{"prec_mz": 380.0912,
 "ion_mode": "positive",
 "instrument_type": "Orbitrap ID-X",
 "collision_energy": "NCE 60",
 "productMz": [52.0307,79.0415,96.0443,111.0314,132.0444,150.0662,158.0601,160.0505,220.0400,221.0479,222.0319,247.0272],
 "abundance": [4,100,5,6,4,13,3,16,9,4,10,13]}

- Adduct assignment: [M+H]+
- State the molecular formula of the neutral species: C19H14ClN5O2
- Annotation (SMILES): Cc1[nH]nc2ncc(C(=O)Nc3ccc(Oc4ccncc4)c(Cl)c3)cc12
